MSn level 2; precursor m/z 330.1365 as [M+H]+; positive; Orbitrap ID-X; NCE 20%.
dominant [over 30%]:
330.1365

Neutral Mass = 329.1295
Formula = C18H20ClN3O
